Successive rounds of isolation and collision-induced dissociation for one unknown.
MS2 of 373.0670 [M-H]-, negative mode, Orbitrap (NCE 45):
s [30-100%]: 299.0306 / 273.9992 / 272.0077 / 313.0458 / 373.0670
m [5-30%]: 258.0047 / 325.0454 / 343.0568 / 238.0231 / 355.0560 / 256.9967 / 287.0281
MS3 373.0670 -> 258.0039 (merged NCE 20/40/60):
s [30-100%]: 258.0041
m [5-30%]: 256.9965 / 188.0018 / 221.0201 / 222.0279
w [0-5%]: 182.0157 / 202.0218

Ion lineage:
C15H13ClF3N4O2- -(C5H9NO2)-> C10H4ClF3N3-
1. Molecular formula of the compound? C15H14ClF3N4O2
2. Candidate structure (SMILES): Cc1[nH]c2c(N3CCOC(CO)C3)c(C#N)c(C(F)(F)F)nc2c1Cl
